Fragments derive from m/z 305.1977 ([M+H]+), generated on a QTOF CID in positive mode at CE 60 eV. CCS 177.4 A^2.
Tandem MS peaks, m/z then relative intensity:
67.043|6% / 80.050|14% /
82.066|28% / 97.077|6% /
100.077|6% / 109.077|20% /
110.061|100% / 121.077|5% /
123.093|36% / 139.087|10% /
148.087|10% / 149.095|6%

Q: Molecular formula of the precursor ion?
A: C16H25N4O2+
Q: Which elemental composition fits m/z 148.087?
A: C8H10N3+
Q: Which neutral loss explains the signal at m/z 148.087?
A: C8H15NO2
Q: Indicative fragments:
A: 100.077 = methylene-morpholinium
Q: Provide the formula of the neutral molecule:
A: C16H24N4O2
Q: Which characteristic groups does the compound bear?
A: tertiary amine, morpholine, pyrazole
Q: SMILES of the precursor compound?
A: CCc1cnc(Cn2nc(C)c(C3COCCN3C)c2C)o1
